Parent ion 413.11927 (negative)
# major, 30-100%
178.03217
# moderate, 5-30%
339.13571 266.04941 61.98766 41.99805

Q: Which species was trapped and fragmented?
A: [M-H]-
Q: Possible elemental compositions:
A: C15H25Cl2F5N2O (+0.3 ppm), C22H18N6OS (+0.6 ppm), C12H25F3N2O8S (-4.4 ppm); 103 CHNOPSFCl formulas within 5 ppm
Q: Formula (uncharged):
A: C22H18N6OS
Q: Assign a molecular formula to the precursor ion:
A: C22H17N6OS-
Q: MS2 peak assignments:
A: 266.04941 C13H8N5S-; 41.99805 CNO-
Q: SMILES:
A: O=C(CSc1nnc2c3cc(-c4ccccc4)nn3ccn12)NCc1ccccc1
Q: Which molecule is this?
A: N-BENZYL-2-[(9-PHENYLPYRAZOLO[1,5-A][1,2,4]TRIAZOLO[3,4-C]PYRAZIN-3-YL)SULFANYL]ACETAMIDE
Q: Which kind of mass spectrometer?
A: Orbitrap ID-X
Q: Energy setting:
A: 20% (normalized)
